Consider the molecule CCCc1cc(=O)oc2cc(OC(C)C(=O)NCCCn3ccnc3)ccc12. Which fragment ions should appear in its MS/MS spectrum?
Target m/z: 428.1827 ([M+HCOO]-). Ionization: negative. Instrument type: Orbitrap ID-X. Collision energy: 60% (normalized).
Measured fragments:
tall at m/z 203.0703, 67.0295 [C3H3N2-].
medium at m/z 44.9976, 310.1547 [C18H20N3O2-], 202.0867 [C12H12NO2-].
